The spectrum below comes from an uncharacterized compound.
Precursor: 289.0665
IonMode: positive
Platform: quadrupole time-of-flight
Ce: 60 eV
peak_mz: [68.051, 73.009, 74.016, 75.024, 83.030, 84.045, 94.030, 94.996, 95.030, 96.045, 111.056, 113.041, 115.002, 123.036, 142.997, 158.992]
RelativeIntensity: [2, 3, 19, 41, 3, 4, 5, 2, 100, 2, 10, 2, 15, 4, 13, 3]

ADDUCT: [M+H]+
NEUTRAL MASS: 288.0580
PRECURSOR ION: C11H14FN2O4S+
FRAGMENTS: 142.997 C6H4FOS+; 95.030 C6H4F+; 84.045 C4H6NO+
FORMULA: C11H13FN2O4S
RDBE: 6
GROUPS: amide; alcohol; sulfonamide; benzene ring; pyrrolidine; aryl fluoride
SMILES: NC(=O)C1(O)CCN(S(=O)(=O)c2ccccc2F)C1
